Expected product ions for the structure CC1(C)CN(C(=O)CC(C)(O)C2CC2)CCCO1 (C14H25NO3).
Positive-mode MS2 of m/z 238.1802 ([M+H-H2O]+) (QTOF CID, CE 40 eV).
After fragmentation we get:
#mz	Rel. Int.	assignment
81.0707	100	C6H9+
84.0816	89	C5H10N+
84.0452	74	C4H6NO+
79.0550	73	C6H7+
73.0659	54	C4H9O+
130.1233	48	C7H16NO+
112.1127	29	C7H14N+
86.0972	26	C5H12N+
112.0764	20	C6H10NO+
98.0608	19	C5H8NO+
82.0659	19	C5H8N+
77.0390	14	C6H5+
